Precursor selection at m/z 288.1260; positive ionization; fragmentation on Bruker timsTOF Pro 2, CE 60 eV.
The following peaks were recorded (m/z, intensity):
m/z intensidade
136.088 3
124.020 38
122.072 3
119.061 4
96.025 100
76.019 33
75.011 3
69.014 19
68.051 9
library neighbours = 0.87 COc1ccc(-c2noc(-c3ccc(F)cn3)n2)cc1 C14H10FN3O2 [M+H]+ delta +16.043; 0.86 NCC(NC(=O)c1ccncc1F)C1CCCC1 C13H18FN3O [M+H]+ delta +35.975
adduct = [M+H]+
formula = C14H14FN5O
smiles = O=C(c1ccncc1F)N1CCn2c(nnc2C2CC2)C1
